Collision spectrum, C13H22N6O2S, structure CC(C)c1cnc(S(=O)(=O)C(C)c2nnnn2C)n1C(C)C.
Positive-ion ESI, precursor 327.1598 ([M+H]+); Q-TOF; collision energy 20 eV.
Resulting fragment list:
Dominant (>30%): 285.1139 / 327.1611
Intermediate (5-30%): 83.0616 / 111.0931 / 137.1084 / 150.1035 / 153.1395 / 157.0438 / 179.1551 / 217.1014
Minor (<5%): 175.0544 / 199.0905
